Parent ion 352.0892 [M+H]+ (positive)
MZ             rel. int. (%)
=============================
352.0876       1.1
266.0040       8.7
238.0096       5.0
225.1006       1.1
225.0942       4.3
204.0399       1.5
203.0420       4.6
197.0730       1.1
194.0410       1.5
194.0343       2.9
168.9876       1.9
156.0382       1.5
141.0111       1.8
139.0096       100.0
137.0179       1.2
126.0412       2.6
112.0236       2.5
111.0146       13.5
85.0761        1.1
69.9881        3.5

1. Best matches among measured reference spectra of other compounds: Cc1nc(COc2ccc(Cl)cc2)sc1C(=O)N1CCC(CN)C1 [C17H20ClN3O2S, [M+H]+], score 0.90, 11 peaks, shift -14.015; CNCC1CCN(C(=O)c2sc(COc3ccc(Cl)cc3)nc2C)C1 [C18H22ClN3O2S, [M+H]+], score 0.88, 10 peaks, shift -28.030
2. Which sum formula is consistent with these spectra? C16H18ClN3O2S
3. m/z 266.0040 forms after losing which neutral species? C4H10N2
4. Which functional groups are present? amide, primary amine, benzene ring, pyrrolidine, thiazole, aryl chloride
5. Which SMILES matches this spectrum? C1C(N)CCN1C(=O)c1sc(COc2ccc(Cl)cc2)nc1C
6. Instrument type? Bruker timsTOF Pro 2
7. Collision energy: 40 eV
8. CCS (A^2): 188.6
